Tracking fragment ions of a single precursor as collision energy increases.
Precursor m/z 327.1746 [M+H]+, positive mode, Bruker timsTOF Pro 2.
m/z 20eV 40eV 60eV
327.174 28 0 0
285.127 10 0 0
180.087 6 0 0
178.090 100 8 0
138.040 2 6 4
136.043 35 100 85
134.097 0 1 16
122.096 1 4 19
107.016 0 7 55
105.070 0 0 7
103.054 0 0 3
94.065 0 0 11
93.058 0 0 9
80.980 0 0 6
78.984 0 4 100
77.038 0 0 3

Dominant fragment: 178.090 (C7H16NO2S+) at low energy, 78.984 (CH3O2S+) at high energy.
{"fragments": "178.090 C7H16NO2S+; 136.043 C4H10NO2S+; 134.097 C9H12N+; 122.096 C8H12N+; 107.016 C3H7O2S+; 94.065 C6H8N+; 78.984 CH3O2S+", "formula": "C16H26N2O3S", "smiles": "CCc1cccc(NC(=O)CN(CCS(C)(=O)=O)C(C)C)c1"}
